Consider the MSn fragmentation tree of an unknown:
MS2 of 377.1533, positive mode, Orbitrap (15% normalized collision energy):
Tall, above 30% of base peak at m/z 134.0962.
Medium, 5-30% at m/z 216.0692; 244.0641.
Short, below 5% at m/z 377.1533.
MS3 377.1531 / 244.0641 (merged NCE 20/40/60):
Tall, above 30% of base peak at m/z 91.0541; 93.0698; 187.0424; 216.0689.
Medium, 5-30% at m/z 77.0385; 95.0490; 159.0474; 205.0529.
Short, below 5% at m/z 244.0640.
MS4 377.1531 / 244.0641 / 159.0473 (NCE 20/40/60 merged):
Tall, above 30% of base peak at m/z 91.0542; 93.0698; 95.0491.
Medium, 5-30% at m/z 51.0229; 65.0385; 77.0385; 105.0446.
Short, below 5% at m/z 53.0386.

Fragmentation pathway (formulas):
C19H25N2O4S+, minus C9H11N gives C10H14NO4S+, minus C3H3NO2 gives C7H11O2S+
adduct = [M+H]+
formula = C19H24N2O4S
smiles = C1CCN(C(=O)CNC(=O)C2CC23CCS(=O)(=O)CC3)c2ccccc21
